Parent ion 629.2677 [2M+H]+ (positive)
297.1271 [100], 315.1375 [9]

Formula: C14H22N2O4S
Q: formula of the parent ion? C28H45N4O8S2+
Write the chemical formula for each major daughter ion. 315.1375 C14H23N2O4S+
Structure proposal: CNS(=O)(=O)c1ccc(CCC(=O)NCC(C)CO)cc1
Instrument: Bruker timsTOF Pro 2
Energy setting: 40 eV
Collision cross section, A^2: 229.6
